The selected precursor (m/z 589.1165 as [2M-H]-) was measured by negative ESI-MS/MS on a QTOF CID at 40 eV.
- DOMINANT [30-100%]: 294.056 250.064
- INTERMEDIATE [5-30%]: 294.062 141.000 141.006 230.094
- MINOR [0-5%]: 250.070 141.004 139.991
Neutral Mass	295.0627
Formula	C12H13N3O4S
Fragments	294.056 C12H12N3O4S-, 139.991 C4H2N3OS-
Smiles	CCn1cc(NS(=O)(=O)c2ccc(C(=O)O)cc2)cn1
Name	4-[(1-ethyl-1H-pyrazol-4-yl)sulfamoyl]benzoic acid
